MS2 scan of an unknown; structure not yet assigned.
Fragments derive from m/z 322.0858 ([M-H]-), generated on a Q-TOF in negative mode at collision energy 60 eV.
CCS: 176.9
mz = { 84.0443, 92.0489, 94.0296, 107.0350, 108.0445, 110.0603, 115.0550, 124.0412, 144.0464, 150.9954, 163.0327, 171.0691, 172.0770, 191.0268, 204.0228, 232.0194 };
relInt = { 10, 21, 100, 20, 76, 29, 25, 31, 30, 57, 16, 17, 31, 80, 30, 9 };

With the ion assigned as [M-H]-, the free molecule has mass 322.0858 + 1.0073 = 323.0931.
62 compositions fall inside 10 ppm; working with C16H18ClNO4 (+2.0 ppm; RDBE 8).
Working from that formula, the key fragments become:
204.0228 C11H7ClNO-, loss of C5H10O3
191.0268 C11H8ClO-, loss of C5H9NO3
172.0770 C11H10NO-, loss of C5H7ClO3
150.9954 C8H4ClO-, loss of C8H13NO3
124.0412 C6H6NO2-, loss of C10H11ClO2
108.0445 C6H6NO-, loss of C10H11ClO3
94.0296 C5H4NO-, loss of C11H13ClO3
Verdict: 1-[1-(3-chlorophenyl)cyclopropanecarbonyl]-3-hydroxypiperidine-3-carboxylic acid, formula C16H18ClNO4, SMILES C1CCC(O)(C(=O)O)CN1C(=O)C1(c2cccc(Cl)c2)CC1.
